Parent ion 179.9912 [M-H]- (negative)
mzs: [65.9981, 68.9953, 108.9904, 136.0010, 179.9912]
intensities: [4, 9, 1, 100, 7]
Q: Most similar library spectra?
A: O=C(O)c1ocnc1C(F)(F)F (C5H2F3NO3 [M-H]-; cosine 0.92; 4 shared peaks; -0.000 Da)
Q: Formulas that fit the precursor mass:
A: C5H2F3NO3 (-1.1 ppm)
Q: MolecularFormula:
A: C5H2F3NO3
Q: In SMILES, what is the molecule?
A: O=C(O)c1coc(C(F)(F)F)n1
Q: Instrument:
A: Orbitrap ID-X
Q: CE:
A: 15% (normalized)
